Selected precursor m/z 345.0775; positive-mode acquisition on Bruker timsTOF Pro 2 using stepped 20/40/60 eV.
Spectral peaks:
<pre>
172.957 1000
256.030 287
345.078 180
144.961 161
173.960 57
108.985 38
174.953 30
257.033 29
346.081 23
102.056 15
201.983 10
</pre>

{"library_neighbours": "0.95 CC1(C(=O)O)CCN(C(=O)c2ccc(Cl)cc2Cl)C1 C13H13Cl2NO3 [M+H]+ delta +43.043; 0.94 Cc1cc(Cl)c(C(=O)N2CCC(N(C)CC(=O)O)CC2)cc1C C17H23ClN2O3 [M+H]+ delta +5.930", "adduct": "[M+H]+", "formula": "C15H18Cl2N2O3", "fragments": "256.030 C12H12Cl2NO+; 172.957 C7H3Cl2O+; 144.961 C6H3Cl2+", "smiles": "Clc1cccc(Cl)c1C(=O)N1CCC(N(C)CC(=O)O)CC1", "name": "2-{[1-(2,6-dichlorobenzoyl)piperidin-4-yl](methyl)amino}acetic acid"}
